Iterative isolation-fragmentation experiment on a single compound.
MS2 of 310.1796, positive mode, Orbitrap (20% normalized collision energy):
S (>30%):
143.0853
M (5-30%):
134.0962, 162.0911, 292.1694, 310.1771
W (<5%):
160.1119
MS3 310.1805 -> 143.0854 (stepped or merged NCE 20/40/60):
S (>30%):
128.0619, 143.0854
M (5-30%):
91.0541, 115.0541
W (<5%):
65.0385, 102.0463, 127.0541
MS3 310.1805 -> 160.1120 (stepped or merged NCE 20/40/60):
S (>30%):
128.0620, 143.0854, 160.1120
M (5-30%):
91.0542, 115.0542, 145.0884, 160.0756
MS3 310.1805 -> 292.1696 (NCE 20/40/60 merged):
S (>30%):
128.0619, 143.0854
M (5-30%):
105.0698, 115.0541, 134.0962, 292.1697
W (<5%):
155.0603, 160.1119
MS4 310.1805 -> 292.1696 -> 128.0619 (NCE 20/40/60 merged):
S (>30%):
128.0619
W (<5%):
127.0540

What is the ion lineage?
C20H24NO2+ -(C9H13NO2)-> C11H11+
C20H24NO2+ -(C9H10O2)-> C11H14N+
C20H24NO2+ -(H2O)-> C20H22NO+ -(C10H14NO)-> C10H8+
1. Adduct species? [M+H]+
2. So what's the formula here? C20H23NO2
3. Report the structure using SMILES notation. Cc1cccc(CC(=O)NCC2(O)CCc3ccccc3C2)c1
